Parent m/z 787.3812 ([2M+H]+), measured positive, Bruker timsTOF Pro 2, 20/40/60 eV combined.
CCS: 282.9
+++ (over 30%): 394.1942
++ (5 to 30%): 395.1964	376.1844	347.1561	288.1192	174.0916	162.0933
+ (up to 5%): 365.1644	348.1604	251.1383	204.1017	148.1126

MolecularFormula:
C20H25F2N3O3
Main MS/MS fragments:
394.1942 C20H26F2N3O3+; 347.1561 C19H21F2N2O2+; 288.1192 C17H16F2NO+; 204.1017 C12H14NO2+; 174.0916 C11H12NO+
Canonical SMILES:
C1CC2(CCN1)OC1(CNC(C)=O)CC2(C(=O)NCc2cccc(F)c2F)C1
